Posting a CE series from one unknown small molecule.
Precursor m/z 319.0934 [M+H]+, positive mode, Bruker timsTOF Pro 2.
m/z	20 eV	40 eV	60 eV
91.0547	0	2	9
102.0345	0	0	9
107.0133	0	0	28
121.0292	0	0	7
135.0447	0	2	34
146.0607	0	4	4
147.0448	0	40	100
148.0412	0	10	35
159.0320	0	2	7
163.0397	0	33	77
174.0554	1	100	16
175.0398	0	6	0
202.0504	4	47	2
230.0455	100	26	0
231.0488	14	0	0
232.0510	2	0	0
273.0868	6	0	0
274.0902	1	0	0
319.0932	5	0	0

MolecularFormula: C15H14N2O6. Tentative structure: CC(NC(=O)c1ncoc1-c1ccc2c(c1)OCCO2)C(=O)O. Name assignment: (2R)-2-{[5-(2,3-dihydro-1,4-benzodioxin-6-yl)-1,3-oxazol-4-yl]formamido}propanoic acid.
